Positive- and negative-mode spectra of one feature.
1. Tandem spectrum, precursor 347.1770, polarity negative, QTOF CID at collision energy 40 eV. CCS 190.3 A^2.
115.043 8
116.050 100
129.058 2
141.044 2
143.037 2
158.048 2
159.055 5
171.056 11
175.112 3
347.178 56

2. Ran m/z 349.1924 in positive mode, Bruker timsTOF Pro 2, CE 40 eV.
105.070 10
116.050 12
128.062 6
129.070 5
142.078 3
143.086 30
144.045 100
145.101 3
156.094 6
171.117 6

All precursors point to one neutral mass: 348.1843 from 347.1770 as [M-H]-, 348.1851 from 349.1924 as [M+H]+.
MolecularFormula: C22H24N2O2
Write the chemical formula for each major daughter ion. from the [M-H]- precursor, 171.056 C10H7N2O-, 159.055 C9H7N2O-, 116.050 C8H6N-, 115.043 C8H5N-
Give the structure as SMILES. Cc1ccc(C2OCCCC2CNC(=O)c2ccc(CC#N)cc2)cc1
